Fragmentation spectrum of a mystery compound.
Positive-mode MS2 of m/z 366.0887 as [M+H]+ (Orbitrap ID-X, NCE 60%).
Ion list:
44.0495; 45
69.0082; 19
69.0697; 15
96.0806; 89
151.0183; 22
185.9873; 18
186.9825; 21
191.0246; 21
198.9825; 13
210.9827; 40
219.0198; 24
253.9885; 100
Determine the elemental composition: C16H17Cl2N5O
Q: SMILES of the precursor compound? O=C(NCCN1CC=CC1)Nc1ccn(-c2ccc(Cl)cc2Cl)n1
